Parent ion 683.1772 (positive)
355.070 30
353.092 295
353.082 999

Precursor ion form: [2M+Na]+. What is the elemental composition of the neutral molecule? C16H15FN4OS. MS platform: Bruker timsTOF Pro 2. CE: 20 eV. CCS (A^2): 258.0.
